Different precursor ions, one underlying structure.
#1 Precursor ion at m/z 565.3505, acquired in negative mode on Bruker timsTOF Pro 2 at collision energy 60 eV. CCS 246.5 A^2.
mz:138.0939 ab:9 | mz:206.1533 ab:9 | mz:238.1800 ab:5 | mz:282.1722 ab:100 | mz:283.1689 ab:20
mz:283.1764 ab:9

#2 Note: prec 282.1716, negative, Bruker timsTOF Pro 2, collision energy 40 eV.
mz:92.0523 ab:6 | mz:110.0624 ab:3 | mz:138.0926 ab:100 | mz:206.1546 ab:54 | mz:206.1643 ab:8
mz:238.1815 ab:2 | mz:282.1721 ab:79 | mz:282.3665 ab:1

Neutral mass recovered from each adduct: 283.1789 from 565.3505 as [2M-H]-, 283.1789 from 282.1716 as [M-H]-.
Which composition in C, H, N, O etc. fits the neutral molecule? C15H25NO4
Assign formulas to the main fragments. from the [2M-H]- precursor, 282.1722 C15H24NO4-, 238.1800 C14H24NO2-, 206.1533 C13H20NO-, 138.0939 C8H12NO-
SMILES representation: COCCC1(C(=O)N2CCC(C(=O)O)CC2)CCCC1
